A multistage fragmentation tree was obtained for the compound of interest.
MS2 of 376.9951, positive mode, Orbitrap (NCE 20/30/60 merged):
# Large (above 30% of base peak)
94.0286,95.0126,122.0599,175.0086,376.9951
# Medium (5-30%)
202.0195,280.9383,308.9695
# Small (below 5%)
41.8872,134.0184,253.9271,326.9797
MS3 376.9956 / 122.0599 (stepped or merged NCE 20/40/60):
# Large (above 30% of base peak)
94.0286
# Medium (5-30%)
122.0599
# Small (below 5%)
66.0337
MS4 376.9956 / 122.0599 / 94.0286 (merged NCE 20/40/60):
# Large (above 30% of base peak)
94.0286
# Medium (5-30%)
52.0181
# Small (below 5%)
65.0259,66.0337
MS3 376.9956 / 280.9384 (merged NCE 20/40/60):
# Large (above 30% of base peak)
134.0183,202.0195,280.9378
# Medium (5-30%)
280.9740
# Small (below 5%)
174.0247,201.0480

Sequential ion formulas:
C16H14BrN2O2S+, minus C9H6BrNOS gives C7H8NO+, minus C2H4 gives C5H4NO+
C16H14BrN2O2S+, minus C6H8O gives C10H6BrN2OS+
In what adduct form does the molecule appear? [M+H]+
State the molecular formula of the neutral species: C16H13BrN2O2S
Q: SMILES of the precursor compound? c1cc(Br)ccc1-c1csc(N(CC)C(=O)c2ccco2)n1
